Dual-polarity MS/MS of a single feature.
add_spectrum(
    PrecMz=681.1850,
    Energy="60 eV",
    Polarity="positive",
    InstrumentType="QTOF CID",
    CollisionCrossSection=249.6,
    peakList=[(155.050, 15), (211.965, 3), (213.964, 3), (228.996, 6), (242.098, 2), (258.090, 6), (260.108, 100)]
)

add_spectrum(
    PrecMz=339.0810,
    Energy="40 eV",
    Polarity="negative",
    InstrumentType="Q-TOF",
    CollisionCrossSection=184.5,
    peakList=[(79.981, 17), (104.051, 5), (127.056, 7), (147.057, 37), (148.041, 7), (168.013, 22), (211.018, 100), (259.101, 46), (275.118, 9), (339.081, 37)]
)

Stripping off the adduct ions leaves 340.0889 from 681.1850 as [2M+H]+, 340.0883 from 339.0810 as [M-H]-.
Q: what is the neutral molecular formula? C18H16N2O3S
What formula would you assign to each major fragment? from the [2M+H]+ precursor, 260.108 C18H14NO+, 155.050 C11H7O+
SMILES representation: c1cccc2cc(C(=O)Nc3ccc(C)c(S(N)(=O)=O)c3)ccc12
